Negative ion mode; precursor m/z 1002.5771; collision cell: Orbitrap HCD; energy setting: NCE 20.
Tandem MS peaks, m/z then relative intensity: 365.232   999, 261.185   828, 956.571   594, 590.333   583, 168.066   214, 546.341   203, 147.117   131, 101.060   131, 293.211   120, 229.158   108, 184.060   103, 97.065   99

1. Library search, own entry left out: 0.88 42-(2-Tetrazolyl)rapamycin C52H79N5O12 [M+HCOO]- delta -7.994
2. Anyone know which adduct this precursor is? [M+HCOO]-
3. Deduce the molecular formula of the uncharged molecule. C53H83NO14
4. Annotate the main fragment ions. 956.571 C53H82NO14-, 101.060 C5H9O2-, 97.065 C6H9O-
5. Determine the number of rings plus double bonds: 13
6. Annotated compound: 001, RAD
7. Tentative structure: COC1CC2CCC(C)C(O)(O2)C(=O)C(=O)N2CCCCC2C(=O)OC(C(C)CC2CCC(OCCO)C(OC)C2)CC(=O)C(C)C=C(C)C(O)C(OC)C(=O)C(C)CC(C)C=CC=CC=C1C
